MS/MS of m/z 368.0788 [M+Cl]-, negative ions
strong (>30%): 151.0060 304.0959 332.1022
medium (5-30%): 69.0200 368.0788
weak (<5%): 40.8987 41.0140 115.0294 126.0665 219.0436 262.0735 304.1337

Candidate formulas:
C9H21FN3O7P (-2.1 ppm), C14H16ClN7O (-3.3 ppm), C8H21Cl2N7O3 (+3.3 ppm), C20H13F2N3 (+4.9 ppm); 37 CHNOPSFCl formulas within 5 ppm
Neutral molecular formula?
C14H16ClN7O
What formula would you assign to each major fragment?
332.1022 C14H15ClN7O-, 151.0060 C7H4ClN2-, 69.0200 CHN4-
Structure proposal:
C(CCn1cnnn1)C(=O)NCCn1cnc2cc(Cl)ccc21
Instrument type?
Orbitrap ID-X
Energy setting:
stepped or merged NCE 20/30/60
